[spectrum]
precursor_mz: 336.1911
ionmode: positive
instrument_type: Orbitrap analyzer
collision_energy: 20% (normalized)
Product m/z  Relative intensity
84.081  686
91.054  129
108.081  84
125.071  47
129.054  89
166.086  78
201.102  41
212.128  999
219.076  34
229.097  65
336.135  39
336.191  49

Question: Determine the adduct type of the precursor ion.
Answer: [M+H]+
Question: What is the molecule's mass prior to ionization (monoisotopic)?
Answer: 335.1845
Question: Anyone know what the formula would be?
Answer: C17H25N3O4
Question: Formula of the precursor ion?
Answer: C17H26N3O4+
Question: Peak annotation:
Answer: 212.128 C11H18NO3+; 129.054 C6H9O3+; 84.081 C5H10N+
